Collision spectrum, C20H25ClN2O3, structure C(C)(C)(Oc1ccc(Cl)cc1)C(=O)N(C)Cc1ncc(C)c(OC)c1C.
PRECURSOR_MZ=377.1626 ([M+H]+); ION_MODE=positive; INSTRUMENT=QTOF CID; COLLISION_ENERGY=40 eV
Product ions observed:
major: 150.0919 [C9H12NO+]	179.1185 [C10H15N2O+]
moderate: 120.0811 [C8H10N+]	136.0761 [C8H10NO+]	169.0420 [C9H10ClO+]	181.1330 [C10H17N2O+]	249.1601 [C14H21N2O2+]
minor: 93.0700	129.0104 [C6H6ClO+]	141.0106	193.1341
Collision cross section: 184.2
